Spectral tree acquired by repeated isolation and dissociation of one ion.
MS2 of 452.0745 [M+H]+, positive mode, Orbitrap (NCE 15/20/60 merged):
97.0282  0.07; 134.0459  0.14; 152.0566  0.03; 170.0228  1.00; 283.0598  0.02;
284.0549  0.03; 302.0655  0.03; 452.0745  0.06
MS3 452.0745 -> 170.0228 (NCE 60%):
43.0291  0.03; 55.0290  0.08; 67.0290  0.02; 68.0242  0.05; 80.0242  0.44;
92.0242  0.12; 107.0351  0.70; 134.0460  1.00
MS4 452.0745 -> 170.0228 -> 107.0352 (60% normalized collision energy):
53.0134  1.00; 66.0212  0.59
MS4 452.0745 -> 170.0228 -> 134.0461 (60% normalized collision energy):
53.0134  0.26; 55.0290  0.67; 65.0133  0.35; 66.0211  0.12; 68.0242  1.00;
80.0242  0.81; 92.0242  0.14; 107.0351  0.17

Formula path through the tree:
C13H19ClN7O7S+ -(C8H14N2O7S)-> C5H5ClN5+ -(ClH)-> C5H4N5+
formula: C13H18ClN7O7S
smiles: CC(N)C(=O)NS(=O)(=O)OCC1OC(n2cnc3c(N)nc(Cl)nc32)C(O)C1O
name: Ascamycin
